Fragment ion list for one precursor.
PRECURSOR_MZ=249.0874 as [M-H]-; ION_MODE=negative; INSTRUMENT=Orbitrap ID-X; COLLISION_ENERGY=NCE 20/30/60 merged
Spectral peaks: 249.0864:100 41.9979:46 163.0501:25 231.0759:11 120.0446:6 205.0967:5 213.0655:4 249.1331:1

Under [M-H]-, neutral M equals 249.0874 + 1.0073 = 250.0947 Da.
Mass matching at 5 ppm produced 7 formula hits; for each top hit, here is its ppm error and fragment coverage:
C7H15ClN6O2 +0.7 ppm, 47%
C10H16F2N2OS -1.9 ppm, 64%
C7H14F4N2O3 +2.5 ppm, 0%
C13H15FN2S +2.7 ppm, 0%
C12H14N2O4 -2.7 ppm, 96%
m/z 163.0501 is explained by C12H14N2O4 as C8H7N2O2-; no subformula of C10H16F2N2OS matches it.
Scoring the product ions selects C12H14N2O4 (mass error -2.7 ppm, RDBE 7).
Going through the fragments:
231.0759 C12H11N2O3-, loss of water (H2O)
213.0655 C12H9N2O2-, loss of two waters (H4O2)
205.0967 C11H13N2O2-, loss of carbon dioxide (CO2)
163.0501 C8H7N2O2-, loss of C4H6O2
120.0446 C7H6NO-, loss of C5H7NO3
41.9979 CNO-, loss of C11H13NO3; cyanate
Annotation: NC(=O)c1cccc(C(=O)NCCCC(=O)O)c1, C12H14N2O4
